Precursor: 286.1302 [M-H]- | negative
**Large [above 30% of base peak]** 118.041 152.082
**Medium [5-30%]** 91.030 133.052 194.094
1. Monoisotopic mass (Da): 287.1382
2. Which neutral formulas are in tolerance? C14H17N5O2 (-2.6 ppm), C9H20F3N5S (-5.8 ppm), C14H22FNO2S (+6.8 ppm); 18 CHNOPSFCl formulas within 10 ppm
3. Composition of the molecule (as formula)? C14H17N5O2
4. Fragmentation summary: 133.052 C6H5N4-, 118.041 C6H4N3-
5. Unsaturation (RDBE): 9
6. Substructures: amide; pyridine; piperidine
7. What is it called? 1-acetyl-N-{[1,2,4]triazolo[4,3-a]pyridin-3-yl}piperidine-4-carboxamide
8. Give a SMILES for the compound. n12ccccc1nnc2NC(=O)C1CCN(C(C)=O)CC1
9. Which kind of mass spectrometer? Bruker timsTOF Pro 2
10. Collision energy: 60 eV
11. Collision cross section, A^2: 171.3
